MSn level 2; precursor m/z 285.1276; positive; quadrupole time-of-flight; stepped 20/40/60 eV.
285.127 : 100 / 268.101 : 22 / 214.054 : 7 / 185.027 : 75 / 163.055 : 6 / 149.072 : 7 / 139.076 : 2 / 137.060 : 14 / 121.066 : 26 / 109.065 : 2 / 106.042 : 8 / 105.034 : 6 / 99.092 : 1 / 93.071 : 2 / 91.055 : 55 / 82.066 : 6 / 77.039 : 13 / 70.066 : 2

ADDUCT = [M+H]+
CANDIDATE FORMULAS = C13H18ClFN4 (-0.3 ppm), C13H20N2O3S (+3.0 ppm), C10H19ClF2N4O (-4.3 ppm), C15H18F2O3 (-7.3 ppm); 30 CHNOPSFCl formulas within 10 ppm
FORMULA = C13H20N2O3S
FRAGMENTS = 268.101 C13H18NO3S+; 214.054 C9H12NO3S+; 185.027 C8H9O3S+; 121.066 C8H9O+; 106.042 C7H6O+; 105.034 C7H5O+; 91.055 C7H7+; 77.039 C6H5+
GROUPS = methoxy, primary amine, sulfonamide, benzene ring, pyrrolidine
NAME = 1-[1-(4-methoxy-3-methylbenzenesulfonyl)pyrrolidin-3-yl]methanamine
SMILES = C(N)C1CCN(S(=O)(=O)c2ccc(OC)c(C)c2)C1
